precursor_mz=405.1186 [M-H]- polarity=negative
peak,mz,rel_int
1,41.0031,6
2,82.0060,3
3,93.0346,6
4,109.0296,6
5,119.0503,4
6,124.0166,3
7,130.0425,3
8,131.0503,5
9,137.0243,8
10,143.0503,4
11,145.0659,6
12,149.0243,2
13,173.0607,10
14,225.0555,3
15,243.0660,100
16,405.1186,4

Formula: C20H22O9
Class: Stilbene glycosides
Smiles: OCC1OC(Oc2c(O)cc(O)cc2C=Cc2ccc(O)cc2)C(O)C(O)C1O
Name: tetrahydroxyl diphenylethylene-2-o-glucoside
Instrument: Orbitrap ID-X, MSn scans merged into one pseudo-MS2
Collision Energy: stepped or merged NCE 20/30/40/60
